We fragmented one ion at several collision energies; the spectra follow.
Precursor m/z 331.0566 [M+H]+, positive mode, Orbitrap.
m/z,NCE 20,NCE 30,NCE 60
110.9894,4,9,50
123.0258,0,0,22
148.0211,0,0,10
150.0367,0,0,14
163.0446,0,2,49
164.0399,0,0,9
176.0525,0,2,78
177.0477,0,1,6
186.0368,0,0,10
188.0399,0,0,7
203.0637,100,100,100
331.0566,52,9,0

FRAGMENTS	203.0637 C11H11N2S+; 176.0525 C10H10NS+; 150.0367 C8H8NS+; 148.0211 C8H6NS+; 123.0258 C7H7S+; 110.9894 C5H3OS+
FORMULA	C16H14N2O2S2
SMILES	Cc1cccc2sc(N3CC(OC(=O)c4ccsc4)C3)nc12
